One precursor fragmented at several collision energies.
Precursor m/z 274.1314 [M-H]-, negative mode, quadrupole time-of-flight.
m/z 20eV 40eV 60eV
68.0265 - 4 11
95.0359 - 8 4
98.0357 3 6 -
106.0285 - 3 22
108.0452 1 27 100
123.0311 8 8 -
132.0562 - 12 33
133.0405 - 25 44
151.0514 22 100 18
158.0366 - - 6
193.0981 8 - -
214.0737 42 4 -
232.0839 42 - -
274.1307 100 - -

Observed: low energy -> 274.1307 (C13H16N5O2-) base peak; high energy -> 108.0452 (C6H6NO-) base peak.
FRAGMENTS: 232.0839 C10H10N5O2-; 214.0737 C10H8N5O-; 151.0514 C7H7N2O2-; 133.0405 C7H5N2O-; 108.0452 C6H6NO-; 106.0285 C6H4NO-; 68.0265 C2H2N3-
FORMULA: C13H17N5O2
SMILES: CCCOc1nc(C)ccc1C(=O)NCc1nnc[nH]1
